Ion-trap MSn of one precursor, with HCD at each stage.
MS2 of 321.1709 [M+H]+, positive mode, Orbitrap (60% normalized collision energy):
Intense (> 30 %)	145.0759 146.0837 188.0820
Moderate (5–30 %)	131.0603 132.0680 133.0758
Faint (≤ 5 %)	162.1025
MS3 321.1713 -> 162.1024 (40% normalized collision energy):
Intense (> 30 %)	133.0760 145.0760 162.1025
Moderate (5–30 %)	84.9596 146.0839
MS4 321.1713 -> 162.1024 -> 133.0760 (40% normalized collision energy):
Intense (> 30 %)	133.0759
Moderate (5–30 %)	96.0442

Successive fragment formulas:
C19H21N4O+ -(C10H9NO)-> C9H12N3+ -(CH3N)-> C8H9N2+
FORMULA: C19H20N4O
SMILES: Cc1nc2ccccn2c1CNC(=O)NCC1Cc2ccccc21
